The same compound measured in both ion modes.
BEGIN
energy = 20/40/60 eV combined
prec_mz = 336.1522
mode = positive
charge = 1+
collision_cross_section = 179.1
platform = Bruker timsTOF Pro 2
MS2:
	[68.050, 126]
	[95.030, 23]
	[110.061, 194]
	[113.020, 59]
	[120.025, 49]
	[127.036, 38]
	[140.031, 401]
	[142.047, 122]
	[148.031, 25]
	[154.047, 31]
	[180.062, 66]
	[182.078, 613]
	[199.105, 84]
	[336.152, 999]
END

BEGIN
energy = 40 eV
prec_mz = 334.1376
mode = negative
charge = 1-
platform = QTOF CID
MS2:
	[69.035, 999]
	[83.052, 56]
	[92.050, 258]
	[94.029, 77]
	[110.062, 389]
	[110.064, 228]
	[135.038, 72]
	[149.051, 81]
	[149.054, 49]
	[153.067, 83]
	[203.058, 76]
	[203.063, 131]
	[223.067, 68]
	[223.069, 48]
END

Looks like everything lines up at 335.1449 from 336.1522 as [M+H]+, 335.1449 from 334.1376 as [M-H]- neutral.
{"formula": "C17H19F2N3O2", "fragments": "from the [M+H]+ precursor, 199.105 C10H13F2N2+, 182.078 C10H10F2N+, 142.047 C7H6F2N+, 140.031 C7H4F2N+, 68.050 C4H6N+", "smiles": "Cc1noc(C)c1CC(=O)NC1CCN(c2ccc(F)cc2F)C1", "name": "N-[1-(2,4-difluorophenyl)pyrrolidin-3-yl]-2-(3,5-dimethyl-1,2-oxazol-4-yl)acetamide"}
